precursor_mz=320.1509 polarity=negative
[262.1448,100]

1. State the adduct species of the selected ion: [M-H]-
2. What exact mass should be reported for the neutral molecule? 321.1576
3. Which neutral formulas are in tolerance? C18H27NS2 (-1.0 ppm), C17H23NO5 (+1.7 ppm), C10H21ClFN9 (-3.3 ppm), C12H24ClF4N3 (-4.1 ppm), C11H24N5O4P (+4.9 ppm); 13 CHNOPSFCl formulas within 5 ppm
4. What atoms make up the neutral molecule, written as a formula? C17H23NO5
5. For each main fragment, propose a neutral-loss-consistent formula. 262.1448 C15H20NO3-
6. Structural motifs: carboxylic acid; amide; benzene ring
7. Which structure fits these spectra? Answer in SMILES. Cc1cc(C(=O)NC(C)C2CCCO2)cc(C)c1OCC(=O)O
8. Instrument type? Orbitrap ID-X
9. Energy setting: 20% (normalized)
